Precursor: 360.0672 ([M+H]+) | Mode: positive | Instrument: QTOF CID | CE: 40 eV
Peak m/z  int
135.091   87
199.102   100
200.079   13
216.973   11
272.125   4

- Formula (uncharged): C15H18ClNO5S
- What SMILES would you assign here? CS(=O)(=O)c1ccc(Cl)c(C(=O)NC2CCC(C(=O)O)CC2)c1
